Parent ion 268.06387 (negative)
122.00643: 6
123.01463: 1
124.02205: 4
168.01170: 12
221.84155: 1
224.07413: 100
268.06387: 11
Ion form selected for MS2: [M-H]-. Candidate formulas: C9H13F2NO6 (+0.2 ppm), C7H16ClN5O2S (-0.7 ppm), C12H15NO4S (-3.8 ppm); 11 CHNOPSFCl formulas within 5 ppm. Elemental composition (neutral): C12H15NO4S. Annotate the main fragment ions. 224.07413 C11H14NO2S-, 168.01170 C7H6NO2S-, 124.02205 C6H6NS-, 122.00643 C6H4NS-. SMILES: OC(=O)c1cc2c(s1)CCN2C(=O)OC(C)(C)C. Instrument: Orbitrap ID-X. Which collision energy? NCE 15.
